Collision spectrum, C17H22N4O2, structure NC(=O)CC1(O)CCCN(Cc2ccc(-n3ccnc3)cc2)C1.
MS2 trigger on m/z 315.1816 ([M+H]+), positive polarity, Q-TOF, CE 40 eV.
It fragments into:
# M/Z, Abundance
256.146, 9
157.076, 100
130.066, 23
103.055, 4
